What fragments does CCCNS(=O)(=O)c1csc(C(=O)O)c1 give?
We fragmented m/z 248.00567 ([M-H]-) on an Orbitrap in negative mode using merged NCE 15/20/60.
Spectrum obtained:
- low (<5%): 248.00506 / 56.97995
- mid (5-30%): 63.96198 / 120.01226 / 82.99559
- high (>30%): 204.01515 / 64.96981
